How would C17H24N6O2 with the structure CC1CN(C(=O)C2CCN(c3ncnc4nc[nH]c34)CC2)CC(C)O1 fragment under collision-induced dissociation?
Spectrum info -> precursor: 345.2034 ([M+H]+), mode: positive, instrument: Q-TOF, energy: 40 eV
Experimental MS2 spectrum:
98.0965:48 116.1076:78 135.0668:26 136.0620:40 148.0623:770 162.0780:468 174.0780:225 186.0773:21 190.0730:45 200.0934:66 201.1009:38 202.1095:999 210.1493:126 212.0940:76 230.1040:538 345.2025:236
Collision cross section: 191.3
